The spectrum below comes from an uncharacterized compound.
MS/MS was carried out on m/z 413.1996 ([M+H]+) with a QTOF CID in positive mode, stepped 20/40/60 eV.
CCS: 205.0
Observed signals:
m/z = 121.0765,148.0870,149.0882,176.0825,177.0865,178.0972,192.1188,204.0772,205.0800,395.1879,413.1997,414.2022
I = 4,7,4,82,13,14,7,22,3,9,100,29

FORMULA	C22H25FN4O3
GROUPS	amide, alcohol, benzene ring, piperidine, pyrazole, pyrimidine, aryl fluoride
SMILES	Cc1nc2cc(=O)[nH]n2c(C)c1CC(=O)N1CCC(O)(Cc2ccc(F)cc2)CC1
